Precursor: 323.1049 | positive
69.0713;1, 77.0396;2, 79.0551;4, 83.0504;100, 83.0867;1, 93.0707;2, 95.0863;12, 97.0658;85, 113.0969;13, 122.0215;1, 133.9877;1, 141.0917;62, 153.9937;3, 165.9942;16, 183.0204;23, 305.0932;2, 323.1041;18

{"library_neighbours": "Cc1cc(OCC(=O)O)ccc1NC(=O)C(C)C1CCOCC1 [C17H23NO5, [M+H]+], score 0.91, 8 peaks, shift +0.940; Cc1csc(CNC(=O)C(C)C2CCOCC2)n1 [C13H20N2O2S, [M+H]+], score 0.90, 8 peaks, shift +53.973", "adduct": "[M+H]+", "formula": "C13H17F3N2O2S", "fragments": "183.0204 C5H6F3N2S+, 165.9942 C5H3F3NS+, 141.0917 C8H13O2+, 97.0658 C6H9O+, 83.0504 C5H7O+", "groups": "amide, thiazole, trifluoromethyl", "smiles": "CC(C(=O)NCc1nc(C(F)(F)F)cs1)C1CCOCC1", "instrument": "Bruker timsTOF Pro 2", "collision_energy": "20/40/60 eV combined"}
